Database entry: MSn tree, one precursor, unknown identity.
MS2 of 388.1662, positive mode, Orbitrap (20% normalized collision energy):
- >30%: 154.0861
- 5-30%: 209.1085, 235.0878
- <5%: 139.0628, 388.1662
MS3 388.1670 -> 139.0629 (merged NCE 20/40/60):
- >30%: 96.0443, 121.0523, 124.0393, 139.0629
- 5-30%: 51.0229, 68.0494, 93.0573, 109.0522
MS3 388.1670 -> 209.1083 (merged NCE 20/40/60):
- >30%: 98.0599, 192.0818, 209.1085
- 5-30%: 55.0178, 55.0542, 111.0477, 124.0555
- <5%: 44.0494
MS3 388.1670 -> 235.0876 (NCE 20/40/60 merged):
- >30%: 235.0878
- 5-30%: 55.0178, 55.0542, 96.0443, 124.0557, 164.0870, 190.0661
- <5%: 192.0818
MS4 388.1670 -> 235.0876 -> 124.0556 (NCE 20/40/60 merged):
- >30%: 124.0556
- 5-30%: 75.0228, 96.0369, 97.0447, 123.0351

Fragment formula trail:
C20H23FN3O4+ -(C13H14FN2O2)-> C7H9NO2+
C20H23FN3O4+ -(C9H9NO3)-> C11H14FN2O+
C20H23FN3O4+ -(C8H11NO2)-> C12H12FN2O2+ -(C5H5NO2)-> C7H7FN+
What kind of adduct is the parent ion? [M+H]+
Which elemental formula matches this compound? C20H22FN3O4
Canonical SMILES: COc1cccc(NC(=O)NCC2CC(=O)N(c3ccc(F)cc3)C2)c1OC
